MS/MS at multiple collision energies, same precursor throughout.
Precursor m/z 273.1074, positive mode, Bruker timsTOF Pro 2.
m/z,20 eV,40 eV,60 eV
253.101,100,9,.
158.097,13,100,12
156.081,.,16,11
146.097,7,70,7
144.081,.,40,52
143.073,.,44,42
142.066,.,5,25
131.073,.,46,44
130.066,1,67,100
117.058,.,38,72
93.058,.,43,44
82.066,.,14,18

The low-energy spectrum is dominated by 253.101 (C12H17N2O2S+), the high-energy spectrum by 130.066 (C9H8N+).
Precursor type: [M+H]+. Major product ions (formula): 253.101 C12H17N2O2S+; 146.097 C10H12N+; 144.081 C10H10N+; 143.073 C10H9N+; 142.066 C10H8N+; 131.073 C9H9N+; 130.066 C9H8N+; 117.058 C8H7N+. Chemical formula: C12H17FN2O2S. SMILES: CS(=O)(=O)N1CCC(F)(Cc2ccccn2)CC1.
